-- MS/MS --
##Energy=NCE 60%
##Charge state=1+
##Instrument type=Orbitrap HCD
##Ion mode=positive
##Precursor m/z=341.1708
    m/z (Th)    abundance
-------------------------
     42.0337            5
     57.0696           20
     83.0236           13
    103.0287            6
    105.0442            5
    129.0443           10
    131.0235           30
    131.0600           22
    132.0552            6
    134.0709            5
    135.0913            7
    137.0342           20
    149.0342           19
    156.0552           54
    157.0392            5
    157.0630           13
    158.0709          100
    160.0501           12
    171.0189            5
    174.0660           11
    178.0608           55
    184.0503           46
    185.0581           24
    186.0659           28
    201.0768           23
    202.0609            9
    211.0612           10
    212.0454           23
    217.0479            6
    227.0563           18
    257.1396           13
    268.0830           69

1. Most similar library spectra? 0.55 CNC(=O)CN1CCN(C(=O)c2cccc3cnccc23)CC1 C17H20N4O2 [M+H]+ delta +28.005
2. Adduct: [M+H]+
3. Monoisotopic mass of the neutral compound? 340.1648
4. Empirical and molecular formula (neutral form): C17H20N6O2
5. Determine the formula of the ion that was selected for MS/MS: C17H21N6O2+
6. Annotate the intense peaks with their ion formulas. 268.0830 C13H10N5O2+, 158.0709 C9H8N3+, 156.0552 C9H6N3+
7. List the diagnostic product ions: 57.0696 = butyl cation
8. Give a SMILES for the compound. CCCCNC(=O)c1cnn(-c2cc(-c3nc(C)no3)ccn2)c1C
9. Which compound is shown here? N-BUTYL-5-METHYL-1-[4-(3-METHYL-1,2,4-OXADIAZOL-5-YL)PYRIDIN-2-YL]-1H-PYRAZOLE-4-CARBOXAMIDE
